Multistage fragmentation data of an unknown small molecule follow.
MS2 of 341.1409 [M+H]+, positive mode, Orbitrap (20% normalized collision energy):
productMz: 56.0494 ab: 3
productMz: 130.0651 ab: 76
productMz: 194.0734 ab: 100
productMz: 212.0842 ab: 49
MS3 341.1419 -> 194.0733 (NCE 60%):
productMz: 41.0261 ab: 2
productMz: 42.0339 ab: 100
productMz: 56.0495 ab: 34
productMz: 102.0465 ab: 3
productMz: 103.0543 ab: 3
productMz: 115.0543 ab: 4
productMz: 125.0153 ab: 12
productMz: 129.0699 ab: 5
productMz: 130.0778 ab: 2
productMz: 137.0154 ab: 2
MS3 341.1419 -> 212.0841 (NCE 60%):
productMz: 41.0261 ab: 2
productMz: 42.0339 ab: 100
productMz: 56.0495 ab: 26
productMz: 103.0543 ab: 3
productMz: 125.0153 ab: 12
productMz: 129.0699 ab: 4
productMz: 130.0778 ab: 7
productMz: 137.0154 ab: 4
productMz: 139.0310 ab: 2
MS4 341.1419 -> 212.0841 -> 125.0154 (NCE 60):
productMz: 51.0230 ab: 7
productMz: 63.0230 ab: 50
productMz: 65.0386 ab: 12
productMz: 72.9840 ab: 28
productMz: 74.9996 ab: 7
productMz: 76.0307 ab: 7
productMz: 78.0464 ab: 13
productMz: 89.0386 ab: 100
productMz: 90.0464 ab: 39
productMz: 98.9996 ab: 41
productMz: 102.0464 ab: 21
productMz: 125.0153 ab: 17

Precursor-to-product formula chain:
C20H22ClN2O+ -(C9H9NO)-> C11H13ClN+
C20H22ClN2O+ -(C9H7N)-> C11H15ClNO+ -(C4H9NO)-> C7H6Cl+
- Formula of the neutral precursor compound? C20H21ClN2O
- Name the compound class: Piperidines / Phenylpiperidines
- Structure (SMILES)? OC1(c2ccc(Cl)cc2)CCN(Cc2c[nH]c3ccccc23)CC1
